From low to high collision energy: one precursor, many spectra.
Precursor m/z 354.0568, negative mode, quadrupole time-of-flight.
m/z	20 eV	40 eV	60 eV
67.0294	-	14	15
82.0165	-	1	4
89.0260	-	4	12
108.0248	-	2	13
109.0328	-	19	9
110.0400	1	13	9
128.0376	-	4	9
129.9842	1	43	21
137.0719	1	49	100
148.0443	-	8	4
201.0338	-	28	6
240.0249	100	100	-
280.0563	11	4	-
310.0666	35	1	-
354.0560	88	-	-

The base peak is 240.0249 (C9H7FN3O2S-) when the collision energy is low and 137.0719 (C7H9N2O-) when it is high.
1. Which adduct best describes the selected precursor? [M-H]-
2. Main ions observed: 310.0666 C13H13FN3O3S-; 280.0563 C12H11FN3O2S-; 240.0249 C9H7FN3O2S-; 201.0338 C7H9N2O3S-; 137.0719 C7H9N2O-; 129.9842 C3H2N2O2S-; 108.0248 C6H3FN-; 67.0294 C3H3N2-
3. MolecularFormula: C14H14FN3O5S
4. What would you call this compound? 2-fluoro-5-[1-(oxolan-3-yl)-1H-pyrazole-4-sulfonamido]benzoic acid
5. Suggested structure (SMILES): O=C(O)c1cc(NS(=O)(=O)c2cnn(C3CCOC3)c2)ccc1F
